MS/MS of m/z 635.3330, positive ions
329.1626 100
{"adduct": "[2M+Na]+", "neutral_mass": "306.1732", "formula": "C20H22N2O", "instrument": "Bruker timsTOF Pro 2", "collision_energy": "20/40/60 eV combined", "ccs": "249.4"}
